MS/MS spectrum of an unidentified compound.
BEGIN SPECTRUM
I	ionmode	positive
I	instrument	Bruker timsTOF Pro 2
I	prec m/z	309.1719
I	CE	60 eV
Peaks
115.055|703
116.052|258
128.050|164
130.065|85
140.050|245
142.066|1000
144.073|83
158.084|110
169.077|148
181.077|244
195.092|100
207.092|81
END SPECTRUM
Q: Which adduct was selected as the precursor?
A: [M+H]+
Q: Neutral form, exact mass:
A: 308.1637
Q: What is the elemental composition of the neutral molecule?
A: C18H20N4O
Q: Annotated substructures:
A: alcohol; benzene ring; pyridine; piperidine; pyrazole
Q: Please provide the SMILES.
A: OCc1cc2ccccc2nc1N1CCC(n2cccn2)CC1
Q: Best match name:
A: {2-[4-(1H-pyrazol-1-yl)piperidin-1-yl]quinolin-3-yl}methanol
